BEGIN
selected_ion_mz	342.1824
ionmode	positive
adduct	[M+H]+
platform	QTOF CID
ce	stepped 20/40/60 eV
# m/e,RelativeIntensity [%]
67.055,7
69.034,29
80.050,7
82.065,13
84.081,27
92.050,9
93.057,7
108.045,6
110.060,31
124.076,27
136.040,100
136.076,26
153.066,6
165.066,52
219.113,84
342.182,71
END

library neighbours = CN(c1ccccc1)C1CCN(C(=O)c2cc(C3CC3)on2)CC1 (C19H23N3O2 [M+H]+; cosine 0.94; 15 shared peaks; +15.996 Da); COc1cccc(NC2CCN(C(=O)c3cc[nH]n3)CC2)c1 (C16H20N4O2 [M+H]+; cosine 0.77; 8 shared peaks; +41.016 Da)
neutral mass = 341.1739
candidate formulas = C19H23N3O3 (+3.5 ppm), C14H29FNO5P (-4.7 ppm), C12H28FN5OS2 (+9.4 ppm); 41 CHNOPSFCl formulas within 10 ppm
formula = C19H23N3O3
fragments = 219.113 C12H15N2O2+, 165.066 C8H9N2O2+, 136.040 C7H6NO2+, 110.060 C6H8NO+, 69.034 C4H5O+
diagnostic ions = 84.081 = tetrahydropyridinium (piperidine type)
smiles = COc1cccc(NC2CCN(C(=O)c3cc(C4CC4)on3)CC2)c1
name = 1-(5-cyclopropyl-1,2-oxazole-3-carbonyl)-N-(3-methoxyphenyl)piperidin-4-amine
